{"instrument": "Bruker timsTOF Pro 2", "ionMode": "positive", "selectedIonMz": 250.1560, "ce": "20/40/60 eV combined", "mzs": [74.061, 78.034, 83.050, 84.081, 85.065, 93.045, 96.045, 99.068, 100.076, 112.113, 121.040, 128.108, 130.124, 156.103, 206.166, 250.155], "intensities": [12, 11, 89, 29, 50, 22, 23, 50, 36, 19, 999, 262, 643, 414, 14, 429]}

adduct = [M+H]+
neutral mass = 249.1477
precursor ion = C13H20N3O2+
formula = C13H19N3O2
smiles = c1(NC(=O)N(CC)CC2CCCO2)ccncc1
